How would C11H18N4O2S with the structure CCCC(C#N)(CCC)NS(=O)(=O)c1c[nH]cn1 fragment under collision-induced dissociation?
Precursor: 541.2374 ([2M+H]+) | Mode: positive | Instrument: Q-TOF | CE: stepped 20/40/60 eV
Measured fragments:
#m/z	norm. int.
112.113	7
113.119	5
114.128	5
130.992	20
271.122	100
